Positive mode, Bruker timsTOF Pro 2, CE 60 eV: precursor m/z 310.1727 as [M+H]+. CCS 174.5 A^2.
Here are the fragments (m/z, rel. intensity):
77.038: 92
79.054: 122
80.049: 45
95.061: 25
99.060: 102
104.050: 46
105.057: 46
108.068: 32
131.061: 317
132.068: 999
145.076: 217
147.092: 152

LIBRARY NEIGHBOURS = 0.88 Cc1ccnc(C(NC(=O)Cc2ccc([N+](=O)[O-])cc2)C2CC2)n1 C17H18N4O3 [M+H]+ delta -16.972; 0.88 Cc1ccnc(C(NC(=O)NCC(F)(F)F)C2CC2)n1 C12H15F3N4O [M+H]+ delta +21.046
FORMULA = C16H21F2N3O
FRAGMENTS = 147.092 C9H11N2+, 145.076 C9H9N2+, 132.068 C8H8N2+, 131.061 C8H7N2+, 79.054 C6H7+
SMILES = Cc1ccnc(C(NC(=O)C2CCC(F)(F)CC2)C2CC2)n1
NAME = N-[cyclopropyl(4-methylpyrimidin-2-yl)methyl]-4,4-difluorocyclohexane-1-carboxamide
